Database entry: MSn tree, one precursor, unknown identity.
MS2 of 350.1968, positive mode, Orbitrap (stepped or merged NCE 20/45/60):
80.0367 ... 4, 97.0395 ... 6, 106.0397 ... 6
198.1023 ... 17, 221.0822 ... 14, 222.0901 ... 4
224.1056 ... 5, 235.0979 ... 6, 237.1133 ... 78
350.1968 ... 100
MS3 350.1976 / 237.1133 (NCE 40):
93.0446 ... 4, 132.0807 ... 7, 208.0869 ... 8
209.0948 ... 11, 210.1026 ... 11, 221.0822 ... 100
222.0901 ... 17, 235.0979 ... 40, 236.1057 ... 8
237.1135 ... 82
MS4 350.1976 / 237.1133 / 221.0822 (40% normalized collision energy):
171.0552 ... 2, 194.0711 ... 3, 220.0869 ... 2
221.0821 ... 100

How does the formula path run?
C20H24N5O+, minus C6H11NO gives C14H13N4+, minus CH4 gives C13H9N4+
{"adduct": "[M+H]+", "formula": "C20H23N5O", "smiles": "O=C(CCNc1c(-c2ccc(C)cc2)nc2cnccn12)NCC1CC1", "name": "N-(CYCLOPROPYLMETHYL)-3-{[2-(4-METHYLPHENYL)IMIDAZO[1,2-A]PYRAZIN-3-YL]AMINO}PROPANAMIDE"}
